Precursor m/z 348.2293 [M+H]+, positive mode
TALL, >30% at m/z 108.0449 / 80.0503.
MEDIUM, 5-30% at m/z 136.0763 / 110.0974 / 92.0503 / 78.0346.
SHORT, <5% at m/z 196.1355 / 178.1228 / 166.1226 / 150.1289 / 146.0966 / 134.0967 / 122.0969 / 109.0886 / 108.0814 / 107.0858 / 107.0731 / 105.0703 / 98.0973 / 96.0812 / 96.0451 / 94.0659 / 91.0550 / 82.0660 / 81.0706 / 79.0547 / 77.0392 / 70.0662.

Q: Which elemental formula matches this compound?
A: C19H29N3O3
Q: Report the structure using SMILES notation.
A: C1CC(C(=O)NCc2cccnc2OCC)C(C2CCN(C)CC2)O1
Q: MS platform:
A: Bruker timsTOF Pro 2
Q: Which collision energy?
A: 60 eV
Q: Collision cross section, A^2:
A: 181.9
